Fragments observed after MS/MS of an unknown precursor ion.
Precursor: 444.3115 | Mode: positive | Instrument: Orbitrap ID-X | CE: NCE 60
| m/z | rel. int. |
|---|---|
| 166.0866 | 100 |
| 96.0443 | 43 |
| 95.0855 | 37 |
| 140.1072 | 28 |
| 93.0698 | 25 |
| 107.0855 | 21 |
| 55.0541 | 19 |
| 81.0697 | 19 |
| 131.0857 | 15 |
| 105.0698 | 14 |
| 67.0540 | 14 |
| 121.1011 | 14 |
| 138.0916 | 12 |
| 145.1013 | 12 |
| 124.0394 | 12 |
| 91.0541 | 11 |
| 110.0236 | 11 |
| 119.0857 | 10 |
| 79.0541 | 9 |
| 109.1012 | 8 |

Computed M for [M+H]+: 444.3115 - 1.0073 = 443.3042
Candidates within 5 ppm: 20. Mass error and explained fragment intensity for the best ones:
C20H41N7O2S 0.0 ppm, 100%
C27H41NO4 +1.5 ppm, 100%
C21H42N5O3P +3.8 ppm, 100%
Parsimony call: C27H41NO4 (+1.5 ppm, RDBE 8) beats C20H41N7O2S, which covers the fragments equally but needs more heteroatom kinds.
Interpreting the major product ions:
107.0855 C8H11+, loss of C19H31NO4
96.0443 C5H6NO+, loss of C22H36O3
81.0697 C6H9+, loss of C21H33NO4
67.0540 C5H7+, loss of C22H35NO4
55.0541 C4H7+, loss of C23H35NO4
The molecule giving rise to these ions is CC1=CC2C=C(C)C(C)C3C(CC(C)C)NC(=O)C23C(=O)CCC2OC(C)(C)OC2CC1 (C27H41NO4).
